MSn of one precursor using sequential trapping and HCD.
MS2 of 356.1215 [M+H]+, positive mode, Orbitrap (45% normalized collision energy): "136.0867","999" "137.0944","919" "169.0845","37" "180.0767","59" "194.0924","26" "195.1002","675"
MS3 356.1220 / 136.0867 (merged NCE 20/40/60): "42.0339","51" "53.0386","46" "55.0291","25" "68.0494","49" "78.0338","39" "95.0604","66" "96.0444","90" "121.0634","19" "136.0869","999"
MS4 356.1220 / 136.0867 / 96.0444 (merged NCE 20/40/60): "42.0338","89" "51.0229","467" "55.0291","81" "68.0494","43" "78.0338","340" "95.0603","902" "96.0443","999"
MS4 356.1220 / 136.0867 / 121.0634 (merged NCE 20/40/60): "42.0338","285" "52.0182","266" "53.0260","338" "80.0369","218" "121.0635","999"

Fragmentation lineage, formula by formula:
C16H17F3N3O3+, minus C9H7F3O3 gives C7H10N3+, minus CH3 gives C6H7N3+
- Chemical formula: C16H16F3N3O3
- In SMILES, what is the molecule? COC(=O)C1CCc2nnc(COc3cccc(C(F)(F)F)c3)n2C1
